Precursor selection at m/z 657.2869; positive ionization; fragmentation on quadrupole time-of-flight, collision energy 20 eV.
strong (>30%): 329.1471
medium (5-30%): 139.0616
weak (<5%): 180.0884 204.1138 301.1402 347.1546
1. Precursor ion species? [2M+H]+
2. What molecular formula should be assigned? C14H16N8O2
3. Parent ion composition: C28H33N16O4+
4. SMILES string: O=c1[nH]nc(CN(C)C(=O)C(C)n2nnc(-c3ccccc3)n2)[nH]1
5. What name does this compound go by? N-methyl-N-[(5-oxo-4,5-dihydro-1H-1,2,4-triazol-3-yl)methyl]-2-(5-phenyl-2H-1,2,3,4-tetrazol-2-yl)propanamide
